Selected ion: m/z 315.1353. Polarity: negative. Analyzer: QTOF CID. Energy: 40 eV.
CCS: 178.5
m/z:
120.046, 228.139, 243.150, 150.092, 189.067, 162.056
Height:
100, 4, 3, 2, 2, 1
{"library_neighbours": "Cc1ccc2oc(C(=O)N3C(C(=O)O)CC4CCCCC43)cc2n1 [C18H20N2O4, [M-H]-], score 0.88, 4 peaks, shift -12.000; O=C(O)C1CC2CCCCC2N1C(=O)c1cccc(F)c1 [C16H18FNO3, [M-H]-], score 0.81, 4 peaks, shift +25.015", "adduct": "[M-H]-", "candidate_formulas": "C17H20N2O4 (+0.9 ppm), C10H20N8O2S (-1.3 ppm), C12H23F3N2O2S (-2.1 ppm), C11H26Cl2N4O2 (-2.2 ppm); 47 CHNOPSFCl formulas within 10 ppm", "formula": "C17H20N2O4", "rdbe": "9", "groups": "carboxylic acid, amide, benzene ring, pyrrolidine", "smiles": "NC(=O)c1ccc(C(=O)N2C(C(=O)O)CC3CCCCC32)cc1"}
